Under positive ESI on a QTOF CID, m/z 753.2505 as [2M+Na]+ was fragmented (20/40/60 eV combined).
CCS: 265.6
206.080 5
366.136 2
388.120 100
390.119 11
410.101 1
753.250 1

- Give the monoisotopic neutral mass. 365.1297
- Which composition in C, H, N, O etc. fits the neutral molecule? C18H23NO5S
- Peak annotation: 388.120 C18H23NNaO5S+; 206.080 C9H13NNaO3+
- Name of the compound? 1-[3-(2,3-dihydro-1H-indene-5-sulfonyl)propanoyl]piperidine-3-carboxylic acid
- Deduced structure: O=C(O)C1CCCN(C(=O)CCS(=O)(=O)c2ccc3c(c2)CCC3)C1
